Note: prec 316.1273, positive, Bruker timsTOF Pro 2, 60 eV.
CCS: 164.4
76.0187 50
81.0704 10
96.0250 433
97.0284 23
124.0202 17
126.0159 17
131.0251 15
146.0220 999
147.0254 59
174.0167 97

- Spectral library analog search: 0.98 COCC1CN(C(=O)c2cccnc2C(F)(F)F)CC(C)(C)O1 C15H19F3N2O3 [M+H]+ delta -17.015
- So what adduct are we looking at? [M+H]+
- Suggest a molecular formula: C14H16F3N3O2
- Which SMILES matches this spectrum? NC(=O)C1CCCC(NC(=O)c2cccnc2C(F)(F)F)C1
- Any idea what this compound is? N-(3-carbamoylcyclohexyl)-2-(trifluoromethyl)pyridine-3-carboxamide
